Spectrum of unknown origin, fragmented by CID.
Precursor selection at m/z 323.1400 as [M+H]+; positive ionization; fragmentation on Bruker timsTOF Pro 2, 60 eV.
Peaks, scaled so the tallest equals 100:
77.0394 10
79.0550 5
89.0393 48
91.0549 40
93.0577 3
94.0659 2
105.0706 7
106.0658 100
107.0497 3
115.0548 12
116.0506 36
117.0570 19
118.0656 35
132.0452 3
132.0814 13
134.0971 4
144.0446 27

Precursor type [M+H]+; M(neutral) = 323.1400 - 1.0073 = 322.1327 Da.
Considering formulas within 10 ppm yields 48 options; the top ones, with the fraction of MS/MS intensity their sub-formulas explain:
C16H19FN2O4 -0.5 ppm, 95%
C12H18N8OS +0.9 ppm, 95%
C19H18N2O3 +3.0 ppm, 95%
Candidate C19H18N2O3 preferred (+3.0 ppm, RDBE 12); candidates such as C16H19FN2O4 achieve the same coverage only with more heteroatom kinds.
Assign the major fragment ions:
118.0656 C8H8N+, loss of C11H11NO3
116.0506 C8H6N+, loss of C11H13NO3
106.0658 C7H8N+, loss of C12H11NO3
91.0549 C7H7+, loss of C12H12N2O3; benzyl/tropylium
89.0393 C7H5+, loss of C12H14N2O3
The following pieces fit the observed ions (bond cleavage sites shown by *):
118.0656 *c1cc2ccccc2[nH]1
116.0506 *c1cc2ccccc2[nH]1
106.0658 *Cc1ccc(N*)cc1
91.0549 *Cc1ccc(*)cc1
Match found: C19H18N2O3 / CC(Cc1ccc(NC(=O)c2cc3ccccc3[nH]2)cc1)C(=O)O
Note: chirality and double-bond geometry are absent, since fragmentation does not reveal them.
